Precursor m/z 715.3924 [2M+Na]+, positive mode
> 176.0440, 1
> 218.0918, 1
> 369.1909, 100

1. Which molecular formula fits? C18H26N4O3
2. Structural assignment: COc1ccc(CN(C)C(=O)NCCCc2nc(C(C)C)no2)cc1
3. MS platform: Bruker timsTOF Pro 2
4. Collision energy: 40 eV
5. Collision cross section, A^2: 262.9
